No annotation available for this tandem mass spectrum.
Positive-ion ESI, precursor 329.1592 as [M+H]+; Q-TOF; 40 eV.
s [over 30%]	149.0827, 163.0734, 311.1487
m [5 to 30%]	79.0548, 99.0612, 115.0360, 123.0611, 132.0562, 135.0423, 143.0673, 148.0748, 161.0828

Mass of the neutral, [M+H]+ basis: 329.1592 - 1.0073 = 328.1519 Da
Elemental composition C15H19F3N4O (+2.5 ppm, RDBE 7), picked from 45 formulas within 10 ppm.
Product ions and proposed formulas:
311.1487 C15H18F3N4+, loss of water (H2O)
163.0734 C8H10F3+, loss of C7H10N4O
149.0827 C7H9N4+, loss of C8H11F3O
135.0423 C6H6F3+, loss of C9H14N4O
99.0612 C6H8F+, loss of C9H12F2N4O
Identified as 1-[({2-methylpyrazolo[1,5-a]pyrazin-4-yl}amino)methyl]-3-(trifluoromethyl)cyclohexan-1-ol (C15H19F3N4O); SMILES: Cc1cc2c(NCC3(O)CCCC(C(F)(F)F)C3)nccn2n1
